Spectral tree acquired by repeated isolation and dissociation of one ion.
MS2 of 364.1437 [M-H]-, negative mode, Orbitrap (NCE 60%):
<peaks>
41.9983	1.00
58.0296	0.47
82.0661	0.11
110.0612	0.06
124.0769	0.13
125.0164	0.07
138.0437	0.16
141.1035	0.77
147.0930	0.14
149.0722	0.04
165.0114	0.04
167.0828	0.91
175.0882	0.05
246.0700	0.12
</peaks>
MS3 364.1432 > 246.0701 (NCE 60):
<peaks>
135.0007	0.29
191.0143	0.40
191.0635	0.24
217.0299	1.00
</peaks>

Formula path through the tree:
C18H23ClN3O3- -(C4H10N2O2)-> C14H13ClNO-
formula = C18H24ClN3O3
smiles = CNC(=O)C1(NC(=O)CC(NC(C)=O)c2ccc(Cl)cc2)CCCC1
name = 1-[3-(4-chlorophenyl)-3-acetamidopropanamido]-N-methylcyclopentane-1-carboxamide
